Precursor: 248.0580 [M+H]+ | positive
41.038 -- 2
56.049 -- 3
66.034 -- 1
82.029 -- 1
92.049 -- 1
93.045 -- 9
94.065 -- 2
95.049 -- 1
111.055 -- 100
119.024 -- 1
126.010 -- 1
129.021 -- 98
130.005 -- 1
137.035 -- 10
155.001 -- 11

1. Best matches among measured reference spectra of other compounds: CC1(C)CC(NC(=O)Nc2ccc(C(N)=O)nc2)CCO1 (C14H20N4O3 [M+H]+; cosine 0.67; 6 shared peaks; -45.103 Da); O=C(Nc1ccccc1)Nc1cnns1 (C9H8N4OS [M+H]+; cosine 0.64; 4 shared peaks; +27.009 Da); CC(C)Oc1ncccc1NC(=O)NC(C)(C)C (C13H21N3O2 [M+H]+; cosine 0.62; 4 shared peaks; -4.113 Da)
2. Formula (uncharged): C12H10ClN3O
3. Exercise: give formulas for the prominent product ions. 155.001 C6H4ClN2O+, 129.021 C5H6ClN2+, 93.045 C5H5N2+
4. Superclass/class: Organoheterocyclic compounds > Pyridines and derivatives > Halopyridines
5. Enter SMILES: O=C(Nc1ccccc1)Nc1ccnc(Cl)c1
6. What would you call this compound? Forchlorfenuron
7. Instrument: Orbitrap ID-X
8. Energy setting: NCE 60
